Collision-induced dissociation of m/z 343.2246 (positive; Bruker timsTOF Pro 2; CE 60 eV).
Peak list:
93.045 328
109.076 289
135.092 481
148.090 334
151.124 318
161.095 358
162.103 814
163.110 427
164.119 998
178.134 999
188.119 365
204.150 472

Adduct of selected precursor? [M+H]+
Predicted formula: C18H26N6O
Annotated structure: Cc1cc(N2CCN(Cc3noc(C4CC4)n3)CC2)nc(C(C)C)n1
